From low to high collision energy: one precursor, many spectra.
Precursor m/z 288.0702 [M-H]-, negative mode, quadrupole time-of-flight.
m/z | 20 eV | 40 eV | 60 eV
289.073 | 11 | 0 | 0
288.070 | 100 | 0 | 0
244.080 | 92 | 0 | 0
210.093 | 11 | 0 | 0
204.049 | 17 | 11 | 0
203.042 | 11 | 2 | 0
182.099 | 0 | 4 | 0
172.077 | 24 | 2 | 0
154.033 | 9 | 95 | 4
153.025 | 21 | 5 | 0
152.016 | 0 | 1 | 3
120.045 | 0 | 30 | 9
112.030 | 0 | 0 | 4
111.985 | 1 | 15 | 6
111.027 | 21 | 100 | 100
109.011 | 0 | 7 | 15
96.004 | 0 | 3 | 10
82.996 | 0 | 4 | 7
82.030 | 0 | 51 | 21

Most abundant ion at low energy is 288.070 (C15H14NO3S-); at high energy it is 111.027 (C6H7S-).
1. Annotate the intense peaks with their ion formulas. 244.080 C14H14NOS-; 172.077 C11H10NO-; 154.033 C7H8NOS-; 153.025 C7H7NOS-; 120.045 C7H6NO-; 111.027 C6H7S-; 109.011 C6H5S-; 82.030 C4H4NO-
2. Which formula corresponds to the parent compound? C15H15NO3S
3. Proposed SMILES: O=C(CCc1cccs1)NCc1ccc(C(=O)O)cc1
